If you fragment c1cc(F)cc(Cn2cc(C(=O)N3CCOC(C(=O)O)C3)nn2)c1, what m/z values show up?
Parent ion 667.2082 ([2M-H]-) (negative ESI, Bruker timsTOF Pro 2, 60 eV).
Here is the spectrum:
109.0429 (12.3); 130.0511 (100.0) = C5H8NO3-
